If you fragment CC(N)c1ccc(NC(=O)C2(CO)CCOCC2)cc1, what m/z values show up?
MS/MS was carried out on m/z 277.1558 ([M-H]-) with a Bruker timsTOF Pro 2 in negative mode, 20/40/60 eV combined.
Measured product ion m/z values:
s above 30% of base peak: 118.066, 135.093, 247.146
m 5-30%: 277.155
CCS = 172.6
